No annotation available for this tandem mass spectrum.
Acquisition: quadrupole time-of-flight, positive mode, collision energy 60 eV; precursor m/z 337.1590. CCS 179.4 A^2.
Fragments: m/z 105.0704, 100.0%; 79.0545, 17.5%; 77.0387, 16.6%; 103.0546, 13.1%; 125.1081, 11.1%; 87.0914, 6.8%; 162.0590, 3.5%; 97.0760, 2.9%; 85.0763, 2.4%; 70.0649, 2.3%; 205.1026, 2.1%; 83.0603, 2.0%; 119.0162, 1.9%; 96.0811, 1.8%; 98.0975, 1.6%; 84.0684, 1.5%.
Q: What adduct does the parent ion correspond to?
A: [M+H]+
Q: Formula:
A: C17H24N2O3S
Q: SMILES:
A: Cc1ccccc1CC(=O)N1CCN(C2CCS(=O)(=O)C2)CC1
